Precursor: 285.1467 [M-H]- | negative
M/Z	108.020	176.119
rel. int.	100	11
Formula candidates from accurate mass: C14H18N6O (-0.8 ppm), C19H20F2 (+2.3 ppm), C11H24F2N2O2S (+4.6 ppm); 9 CHNOPSFCl formulas within 5 ppm. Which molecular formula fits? C14H18N6O. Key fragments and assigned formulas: 176.119 C10H14N3-; 108.020 C4H2N3O-. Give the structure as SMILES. CN1CCN(c2cc(C(=O)Nc3cn[nH]c3)ccn2)CC1. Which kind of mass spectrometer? Orbitrap ID-X. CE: 60% (normalized).
